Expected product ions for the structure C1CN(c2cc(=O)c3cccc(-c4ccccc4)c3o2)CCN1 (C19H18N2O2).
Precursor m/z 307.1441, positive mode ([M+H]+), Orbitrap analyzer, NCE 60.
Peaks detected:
• 42.034=23 C2H4N+
• 56.050=27 C3H6N+
• 68.050=59 C4H6N+
• 70.065=78 C4H8N+
• 111.092=30
• 141.070=41
• 197.060=100 C13H9O2+
• 223.076=22 C15H11O2+
